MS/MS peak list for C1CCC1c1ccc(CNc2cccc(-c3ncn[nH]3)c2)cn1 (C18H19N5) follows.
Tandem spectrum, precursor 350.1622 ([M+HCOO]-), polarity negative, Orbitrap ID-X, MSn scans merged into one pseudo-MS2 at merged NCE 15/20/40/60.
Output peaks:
158.060:999[C8H6N4-] 304.157:972[C18H18N5-] 131.049:195 276.125:126[C16H14N5-] 159.067:110[C8H7N4-] 117.046:77[C7H5N2-] 103.043:33[C7H5N-] 90.035:23[C6H4N-]
